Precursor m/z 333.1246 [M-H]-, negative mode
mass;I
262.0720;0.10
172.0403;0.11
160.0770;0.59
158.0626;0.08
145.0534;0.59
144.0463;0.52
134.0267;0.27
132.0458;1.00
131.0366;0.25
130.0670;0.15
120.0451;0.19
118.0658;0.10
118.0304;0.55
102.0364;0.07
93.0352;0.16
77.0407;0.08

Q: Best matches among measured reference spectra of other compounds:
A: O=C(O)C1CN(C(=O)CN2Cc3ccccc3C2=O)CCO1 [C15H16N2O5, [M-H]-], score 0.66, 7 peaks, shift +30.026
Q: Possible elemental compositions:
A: C20H18N2O3 (+0.4 ppm), C15H21F3N2OS (-2.4 ppm), C11H21F3N2O6 (-9.9 ppm); 65 CHNOPSFCl formulas within 10 ppm
Q: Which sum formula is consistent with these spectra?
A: C20H18N2O3
Q: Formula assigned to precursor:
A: C20H17N2O3-
Q: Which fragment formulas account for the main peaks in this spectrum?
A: 160.0770 C10H10NO-; 145.0534 C9H7NO-; 144.0463 C9H6NO-; 134.0267 C7H4NO2-; 132.0458 C8H6NO-; 131.0366 C8H5NO-; 120.0451 C7H6NO-; 118.0304 C7H4NO-
Q: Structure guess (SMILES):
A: O=C1Cc2ccc(CC(=O)N3CC4(CC4)Oc4ccccc43)cc2N1
Q: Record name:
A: 6-(2-{3,4-dihydrospiro[1,4-benzoxazine-2,1'-cyclopropan]-4-yl}-2-oxoethyl)-2,3-dihydro-1H-indol-2-one
Q: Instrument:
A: Bruker timsTOF Pro 2
Q: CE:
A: 60 eV
Q: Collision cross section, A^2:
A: 182.0
